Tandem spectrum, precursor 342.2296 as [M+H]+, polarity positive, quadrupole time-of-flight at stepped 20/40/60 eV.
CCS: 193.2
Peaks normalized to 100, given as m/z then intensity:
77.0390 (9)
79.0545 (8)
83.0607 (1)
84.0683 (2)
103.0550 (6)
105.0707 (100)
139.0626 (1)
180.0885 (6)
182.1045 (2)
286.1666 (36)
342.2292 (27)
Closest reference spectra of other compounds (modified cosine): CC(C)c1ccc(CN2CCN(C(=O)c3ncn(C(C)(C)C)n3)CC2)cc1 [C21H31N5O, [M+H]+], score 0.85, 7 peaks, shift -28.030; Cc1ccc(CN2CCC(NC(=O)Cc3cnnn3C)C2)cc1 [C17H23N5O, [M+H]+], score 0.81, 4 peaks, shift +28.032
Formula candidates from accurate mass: C19H27N5O (+2.2 ppm), C14H33FN3O3P (-6.0 ppm), C14H27F4N5 (+6.1 ppm), C18H31NO5 (+6.2 ppm), C12H32N5O4P (+9.2 ppm); 17 CHNOPSFCl formulas within 10 ppm
Deduce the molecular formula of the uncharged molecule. C19H27N5O
Annotated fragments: 286.1666 C15H20N5O+, 180.0885 C7H10N5O+, 105.0707 C8H9+, 103.0550 C8H7+, 79.0545 C6H7+, 77.0390 C6H5+
Compound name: 1-(1-tert-butyl-1H-1,2,4-triazole-3-carbonyl)-4-[(2-methylphenyl)methyl]piperazine
SMILES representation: c1(C(=O)N2CCN(Cc3ccccc3C)CC2)ncn(C(C)(C)C)n1
